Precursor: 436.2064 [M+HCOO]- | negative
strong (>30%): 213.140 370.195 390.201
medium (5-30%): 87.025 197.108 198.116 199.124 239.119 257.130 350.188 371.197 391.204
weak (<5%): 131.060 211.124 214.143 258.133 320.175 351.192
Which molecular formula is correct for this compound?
C21H27F2N3O2
Composition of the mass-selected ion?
C22H28F2N3O4-
Structure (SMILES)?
O=C(Cn1c(C2CCCCC2)nc2ccccc21)N1CCOCC1CC(F)F
Instrument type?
Bruker timsTOF Pro 2
CE:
20/40/60 eV combined
Collision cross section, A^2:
200.5
